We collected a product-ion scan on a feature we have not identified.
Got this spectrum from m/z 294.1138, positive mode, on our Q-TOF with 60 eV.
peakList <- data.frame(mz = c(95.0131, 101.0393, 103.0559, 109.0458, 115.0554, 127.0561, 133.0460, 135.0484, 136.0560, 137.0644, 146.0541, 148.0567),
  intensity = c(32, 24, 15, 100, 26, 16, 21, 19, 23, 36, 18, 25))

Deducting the [M+H]+ adduct from the precursor gives 294.1138 - 1.0073 = 293.1065 Da.
Of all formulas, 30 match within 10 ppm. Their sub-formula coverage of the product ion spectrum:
C15H16FNO4 +0.6 ppm, 100%
C16H12FN5 -3.9 ppm, 91%
C8H13F2N7O3 +5.9 ppm, 93%
C13H13F2N5O -7.8 ppm, 100%
C11H12FN7O2 +9.8 ppm, 100%
Equal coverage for C15H16FNO4 and C13H13F2N5O in the MS/MS; the formula we report is C15H16FNO4 (+0.6 ppm, RDBE 8).
Explaining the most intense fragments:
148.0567 C9H7FN+, loss of C6H10O4
137.0644 C8H8FN+, loss of C7H9O4
136.0560 C8H7FN+, loss of C7H10O4
109.0458 C7H6F+, loss of C8H11NO4; fluorobenzyl
95.0131 C5H3O2+, loss of C10H14FNO2
Product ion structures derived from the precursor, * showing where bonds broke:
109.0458 *C(*)c1ccc(F)cc1
95.0131 *C(=O)C1(C(*)=O)CC1
Structure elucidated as O=C(O)C1(C(=O)N2CCOC(c3ccc(F)cc3)C2)CC1; its formula is C15H16FNO4.
